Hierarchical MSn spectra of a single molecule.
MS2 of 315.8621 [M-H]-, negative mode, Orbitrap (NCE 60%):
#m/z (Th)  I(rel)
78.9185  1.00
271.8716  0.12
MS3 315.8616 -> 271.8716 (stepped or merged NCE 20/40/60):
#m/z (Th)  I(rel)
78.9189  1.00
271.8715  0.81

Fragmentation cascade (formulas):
C9H4Br2NO2- -(CO2)-> C8H4Br2N-
1. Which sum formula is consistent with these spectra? C9H5Br2NO2
2. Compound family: Organoheterocyclic compounds > Indoles and derivatives
3. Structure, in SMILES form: O=C(O)c1c[nH]c2cc(Br)c(Br)cc12
